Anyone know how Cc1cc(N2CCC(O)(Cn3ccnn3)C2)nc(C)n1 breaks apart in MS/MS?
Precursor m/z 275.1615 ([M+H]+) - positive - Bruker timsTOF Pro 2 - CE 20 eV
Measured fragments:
w [up to 5%]: 137.0953. m [5 to 30%]: 150.1034 [C8H12N3+], 192.1138 [C10H14N3O+], 206.1295 [C11H16N3O+], 207.1370, 247.1562. s [over 30%]: 190.1347 [C11H16N3+], 275.1620 [C13H19N6O+].
